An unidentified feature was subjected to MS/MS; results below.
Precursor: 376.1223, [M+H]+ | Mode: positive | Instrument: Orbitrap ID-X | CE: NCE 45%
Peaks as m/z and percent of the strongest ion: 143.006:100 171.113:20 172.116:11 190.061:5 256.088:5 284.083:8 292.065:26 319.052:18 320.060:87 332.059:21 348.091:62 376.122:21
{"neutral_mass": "375.1150", "precursor_ion": "C19H20ClFN3O2+", "fragments": "348.091 C17H16ClFN3O2+, 320.060 C15H12ClFN3O2+, 143.006 C7H5ClF+", "neutral_losses": "C2H4 (ethylene) to 348.091", "formula": "C19H19ClFN3O2", "smiles": "CCOc1cc2ncnc(NCc3c(F)cccc3Cl)c2cc1OCC", "name": "N-(2-chloro-6-fluorobenzyl)-6,7-diethoxyquinazolin-4-amine"}
